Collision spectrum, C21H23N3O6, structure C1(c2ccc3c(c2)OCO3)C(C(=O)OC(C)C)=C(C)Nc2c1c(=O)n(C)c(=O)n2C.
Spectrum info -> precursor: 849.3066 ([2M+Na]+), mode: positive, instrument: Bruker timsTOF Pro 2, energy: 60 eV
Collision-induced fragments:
#Ion m/z | rel_int (%) | Annotation
250.0816 | 6 | C11H12N3O4+
272.0640 | 15 | C11H11N3NaO4+
292.1274 | 8 | 
394.1017 | 21 | C18H17N3NaO6+
436.1484 | 100 | C21H23N3NaO6+
Collision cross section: 287.2
